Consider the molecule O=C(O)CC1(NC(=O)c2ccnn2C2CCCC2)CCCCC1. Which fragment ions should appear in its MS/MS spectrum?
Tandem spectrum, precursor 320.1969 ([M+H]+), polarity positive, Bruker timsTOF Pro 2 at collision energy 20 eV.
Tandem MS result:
320.1982 / 479; 252.1352 / 474; 234.1248 / 599; 192.1141 / 167; 123.0815 / 80; 112.0513 / 1000; 95.0249 / 234
CCS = 178.9
